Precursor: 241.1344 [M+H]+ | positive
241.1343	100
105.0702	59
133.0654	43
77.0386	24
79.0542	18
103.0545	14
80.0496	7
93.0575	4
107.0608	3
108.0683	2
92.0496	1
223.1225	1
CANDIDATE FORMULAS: C13H21O2P (-3.3 ppm), C15H16N2O (+3.6 ppm), C7H20N4O3S (+6.3 ppm), C10H22FO3P (-8.1 ppm), C11H22ClFO2 (-8.8 ppm); 10 CHNOPSFCl formulas within 10 ppm
FORMULA: C15H16N2O
FRAGMENTS: 133.0654 C9H9O+, 105.0702 C8H9+, 103.0545 C8H7+, 80.0496 C5H6N+, 77.0386 C6H5+
GROUPS: amide; benzene ring; pyridine
SMILES: Cc1cc(C)cc(C(=O)NCc2ccncc2)c1
INSTRUMENT: Bruker timsTOF Pro 2
COLLISION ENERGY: stepped 20/40/60 eV
CCS: 166.2
